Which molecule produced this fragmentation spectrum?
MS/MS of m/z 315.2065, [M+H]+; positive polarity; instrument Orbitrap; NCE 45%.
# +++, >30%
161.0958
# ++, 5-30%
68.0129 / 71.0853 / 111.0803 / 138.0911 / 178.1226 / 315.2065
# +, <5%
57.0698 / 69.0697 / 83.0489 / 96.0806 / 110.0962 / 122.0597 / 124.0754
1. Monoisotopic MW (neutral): 314.1994
2. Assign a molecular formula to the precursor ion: C19H27N2O2+
3. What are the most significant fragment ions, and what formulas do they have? 178.1226 C11H16NO+, 161.0958 C11H13O+, 138.0911 C8H12NO+, 111.0803 C7H11O+, 110.0962 C7H12N+, 71.0853 C5H11+, 69.0697 C5H9+, 68.0129 C3H2NO+
4. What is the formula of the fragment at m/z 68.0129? C3H2NO+
5. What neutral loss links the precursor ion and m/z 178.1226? C8H11NO
6. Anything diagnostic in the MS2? 57.0698 = butyl cation
7. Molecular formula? C19H26N2O2
8. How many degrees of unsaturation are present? 8
9. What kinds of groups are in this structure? amide, ketone, benzene ring
10. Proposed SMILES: CC1(C)CC(=O)C=C(NNC(=O)c2ccc(C(C)(C)C)cc2)C1
